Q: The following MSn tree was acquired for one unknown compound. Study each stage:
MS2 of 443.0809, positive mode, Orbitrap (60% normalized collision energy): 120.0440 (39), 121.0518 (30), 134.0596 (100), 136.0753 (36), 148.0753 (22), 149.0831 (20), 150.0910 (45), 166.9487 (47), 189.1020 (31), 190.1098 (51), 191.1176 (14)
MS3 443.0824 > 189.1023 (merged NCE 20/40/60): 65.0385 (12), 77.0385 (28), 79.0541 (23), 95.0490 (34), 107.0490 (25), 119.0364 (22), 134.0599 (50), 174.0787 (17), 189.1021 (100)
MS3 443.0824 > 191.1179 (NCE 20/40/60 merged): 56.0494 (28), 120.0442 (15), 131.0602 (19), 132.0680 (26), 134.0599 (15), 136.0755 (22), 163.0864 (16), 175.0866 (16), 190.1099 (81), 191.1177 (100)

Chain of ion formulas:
C19H20BrN6O2+ -(C8H7BrN4O)-> C11H13N2O+
C19H20BrN6O2+ -(C8H5BrN4O)-> C11H15N2O+
Question: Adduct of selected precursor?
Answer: [M+H]+
Question: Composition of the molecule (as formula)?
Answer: C19H19BrN6O2
Question: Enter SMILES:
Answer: COc1ccccc1N1CCN(C(=O)c2nnn(-c3ccc(Br)cc3)n2)CC1
